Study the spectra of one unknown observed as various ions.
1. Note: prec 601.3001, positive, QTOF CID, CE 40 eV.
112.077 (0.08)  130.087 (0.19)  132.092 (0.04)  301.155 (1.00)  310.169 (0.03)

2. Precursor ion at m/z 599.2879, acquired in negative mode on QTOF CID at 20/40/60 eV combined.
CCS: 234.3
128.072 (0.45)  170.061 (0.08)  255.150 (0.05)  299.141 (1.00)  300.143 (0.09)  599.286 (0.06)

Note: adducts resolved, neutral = 300.1464 from 601.3001 as [2M+H]+, 300.1476 from 599.2879 as [2M-H]-.
Formula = C17H20N2O3
Fragments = from the [2M+H]+ precursor, 301.155 C17H21N2O3+, 130.087 C6H12NO2+, 112.077 C6H10NO+
Smiles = [nH]1cc(CC(=O)N2CCCC(C(=O)O)C2)c2cccc(C)c12
